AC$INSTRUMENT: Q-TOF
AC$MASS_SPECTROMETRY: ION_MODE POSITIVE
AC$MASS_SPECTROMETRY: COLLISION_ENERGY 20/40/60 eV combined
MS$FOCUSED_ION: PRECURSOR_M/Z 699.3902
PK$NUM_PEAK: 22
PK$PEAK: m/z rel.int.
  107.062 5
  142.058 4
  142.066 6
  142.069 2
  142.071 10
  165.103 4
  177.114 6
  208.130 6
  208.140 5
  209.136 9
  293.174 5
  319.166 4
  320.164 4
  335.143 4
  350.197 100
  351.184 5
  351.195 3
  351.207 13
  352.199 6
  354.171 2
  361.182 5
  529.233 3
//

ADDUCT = [2M+H]+
FORMULA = C20H23N5O
SMILES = Cc1c(C2C(NCc3ccc4ncccc4c3)CC(=O)N2C)cnn1C
